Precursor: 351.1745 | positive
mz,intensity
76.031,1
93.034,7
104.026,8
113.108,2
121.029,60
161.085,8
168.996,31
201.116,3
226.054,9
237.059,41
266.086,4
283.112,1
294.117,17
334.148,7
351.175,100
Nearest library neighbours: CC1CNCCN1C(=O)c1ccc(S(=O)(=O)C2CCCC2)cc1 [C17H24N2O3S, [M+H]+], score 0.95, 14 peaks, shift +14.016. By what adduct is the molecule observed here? [M+H]+. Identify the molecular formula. C18H26N2O3S. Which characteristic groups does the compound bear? amide; sulfone; secondary amine; benzene ring; piperazine. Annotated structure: CC1CN(C(=O)c2ccc(S(=O)(=O)C3CCCC3)cc2)CC(C)N1. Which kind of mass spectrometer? Bruker timsTOF Pro 2. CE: 20/40/60 eV combined. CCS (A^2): 197.8.
